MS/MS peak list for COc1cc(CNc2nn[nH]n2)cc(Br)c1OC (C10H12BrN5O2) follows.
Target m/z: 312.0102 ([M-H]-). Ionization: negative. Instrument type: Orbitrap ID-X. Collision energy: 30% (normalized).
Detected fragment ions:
strong (>30%): 42.0092 78.9182 268.9918 312.0091
medium (5-30%): 83.0231
weak (<5%): 252.9608
